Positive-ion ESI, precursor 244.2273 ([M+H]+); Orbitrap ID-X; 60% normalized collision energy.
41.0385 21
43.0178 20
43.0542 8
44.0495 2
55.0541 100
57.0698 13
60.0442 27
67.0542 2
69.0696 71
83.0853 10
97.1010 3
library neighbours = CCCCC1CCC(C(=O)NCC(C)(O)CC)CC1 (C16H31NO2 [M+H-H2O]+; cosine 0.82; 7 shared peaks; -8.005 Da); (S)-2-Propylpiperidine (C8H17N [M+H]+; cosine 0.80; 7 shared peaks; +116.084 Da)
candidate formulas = C14H29NO2 (+0.8 ppm)
formula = C14H29NO2
fragments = 83.0853 C6H11+, 69.0696 C5H9+, 60.0442 C2H6NO+, 57.0698 C4H9+, 55.0541 C4H7+, 43.0542 C3H7+, 43.0178 C2H3O+, 41.0385 C3H5+
class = Alcohols and polyols
groups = amide; alcohol; long alkyl chain
smiles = C(CCCCCCCNC(C)=O)CC(C)(C)O
name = N-(10-hydroxy-10-methylundecyl)acetamide
